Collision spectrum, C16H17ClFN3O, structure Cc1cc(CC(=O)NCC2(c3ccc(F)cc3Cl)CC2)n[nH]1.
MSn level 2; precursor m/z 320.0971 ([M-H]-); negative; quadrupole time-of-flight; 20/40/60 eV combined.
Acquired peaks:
strong (>30%): 95.0614 [C5H7N2-] 320.0975 [C16H16ClFN3O-]
medium (5-30%): 121.0404 [C6H5N2O-]
weak (<5%): 93.0463 [C5H5N2-] 162.0711 [C10H9FN-] 284.1187 [C16H15FN3O-]
